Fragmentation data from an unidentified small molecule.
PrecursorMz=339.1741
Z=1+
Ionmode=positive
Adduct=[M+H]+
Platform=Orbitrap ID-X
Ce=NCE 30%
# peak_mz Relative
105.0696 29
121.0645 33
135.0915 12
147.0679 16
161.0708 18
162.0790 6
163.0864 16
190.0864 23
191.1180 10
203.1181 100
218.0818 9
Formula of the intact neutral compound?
C17H26N2O3S
Deduced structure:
C1CCC(N(CC(=O)NC(C)c2ccccc2)S(C)(=O)=O)CC1
